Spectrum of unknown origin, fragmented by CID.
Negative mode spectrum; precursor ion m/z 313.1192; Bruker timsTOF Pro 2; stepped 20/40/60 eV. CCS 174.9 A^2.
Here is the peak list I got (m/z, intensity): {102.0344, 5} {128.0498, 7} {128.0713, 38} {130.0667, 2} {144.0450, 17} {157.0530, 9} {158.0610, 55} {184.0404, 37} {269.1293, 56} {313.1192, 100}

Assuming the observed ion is [M-H]-, M is 313.1192 + 1.0073 = 314.1265 Da.
Candidates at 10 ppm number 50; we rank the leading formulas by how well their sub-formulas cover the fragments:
C8H20FN6O4P -0.9 ppm, 97%
C17H18N2O4 -0.6 ppm, 94%
C9H20ClFN6O3 -1.5 ppm, 85%
C10H18N8O2S -2.8 ppm, 81%
C12H19ClN6O2 +2.1 ppm, 78%
Result: C17H18N2O4 (-0.6 ppm, RDBE 10). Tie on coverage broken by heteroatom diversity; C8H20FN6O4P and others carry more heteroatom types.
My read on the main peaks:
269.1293 C16H17N2O2-, loss of carbon dioxide (CO2)
184.0404 C11H6NO2-, loss of C6H11NO2
158.0610 C10H8NO-, loss of C7H9NO3
157.0530 C10H7NO-, loss of C7H10NO3
144.0450 C9H6NO-, loss of C8H11NO3
128.0713 C6H10NO2-, loss of C11H7NO2
128.0498 C9H6N-, loss of C8H11NO4
102.0344 C7H4N-, loss of C10H13NO4
Putative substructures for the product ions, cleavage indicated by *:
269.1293 *C1CCCN(C(=O)Cn2ccc(=O)c3ccccc32)C1
184.0404 *C(=O)Cn1ccc(=O)c2ccccc21
158.0610 *Cn1ccc(=O)c2ccccc21
157.0530 *Cn1ccc(=O)c2ccccc21
Candidate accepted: O=C(O)C1CCCN(C(=O)Cn2ccc(=O)c3ccccc32)C1, C17H18N2O4.
